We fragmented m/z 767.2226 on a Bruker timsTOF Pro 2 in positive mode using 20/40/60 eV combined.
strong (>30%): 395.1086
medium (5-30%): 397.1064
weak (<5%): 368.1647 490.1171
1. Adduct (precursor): [2M+Na]+
2. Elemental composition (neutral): C16H24N2O4S2
